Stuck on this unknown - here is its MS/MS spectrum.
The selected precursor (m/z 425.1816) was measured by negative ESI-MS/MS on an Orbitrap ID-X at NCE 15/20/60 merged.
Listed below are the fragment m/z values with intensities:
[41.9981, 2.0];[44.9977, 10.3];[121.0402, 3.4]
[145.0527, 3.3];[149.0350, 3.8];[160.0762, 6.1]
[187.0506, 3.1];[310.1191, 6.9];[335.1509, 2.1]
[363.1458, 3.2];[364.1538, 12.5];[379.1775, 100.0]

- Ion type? [M+HCOO]-
- What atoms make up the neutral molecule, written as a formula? C21H24N4O3
- Enter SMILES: c1c(C(=O)NCc2cccc(N3CCOCC3)n2)ccc2c1NC(=O)C2(C)C
